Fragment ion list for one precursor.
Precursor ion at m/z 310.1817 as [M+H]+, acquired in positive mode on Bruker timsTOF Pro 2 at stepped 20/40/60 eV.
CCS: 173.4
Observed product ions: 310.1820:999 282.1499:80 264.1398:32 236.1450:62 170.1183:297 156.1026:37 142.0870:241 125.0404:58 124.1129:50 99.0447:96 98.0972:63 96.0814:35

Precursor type [M+H]+; M(neutral) = 310.1817 - 1.0073 = 309.1744 Da.
We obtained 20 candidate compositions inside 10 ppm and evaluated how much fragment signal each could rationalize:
C17H24FNO3 +1.3 ppm, 100%
C20H23NO2 +5.0 ppm, 95%
C10H21F2N7O2 +6.3 ppm, 95%
The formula C17H24FNO3 best accounts for the observed fragments, at +1.3 ppm and RDBE 6.
Proposed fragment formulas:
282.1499 C15H21FNO3+, loss of ethylene (C2H4)
170.1183 C9H16NO2+, loss of C8H9FO
142.0870 C7H12NO2+, loss of C10H13FO
99.0447 C5H7O2+, loss of C12H18FNO
98.0972 C6H12N+, loss of C11H13FO3
Confirmed: CCOC(=O)C1CCCN(CCCOc2ccccc2F)C1 (C17H24FNO3).
